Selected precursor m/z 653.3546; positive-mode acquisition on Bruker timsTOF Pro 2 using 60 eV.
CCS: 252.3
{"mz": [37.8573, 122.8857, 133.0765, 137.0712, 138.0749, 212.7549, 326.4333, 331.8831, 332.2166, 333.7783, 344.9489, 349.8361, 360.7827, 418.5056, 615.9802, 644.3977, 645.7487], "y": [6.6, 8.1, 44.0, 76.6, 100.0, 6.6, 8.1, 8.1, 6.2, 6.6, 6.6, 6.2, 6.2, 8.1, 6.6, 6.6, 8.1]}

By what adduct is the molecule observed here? [2M+H]+. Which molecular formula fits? C18H22N4O2. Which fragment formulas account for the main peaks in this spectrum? 137.0712 C7H9N2O+; 133.0765 C8H9N2+. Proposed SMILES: CCc1nn(C)cc1C(=O)NC1CCC(=O)NC1c1ccccc1. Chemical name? rac-3-ethyl-1-methyl-N-[(2R,3S)-6-oxo-2-phenylpiperidin-3-yl]-1H-pyrazole-4-carboxamide.
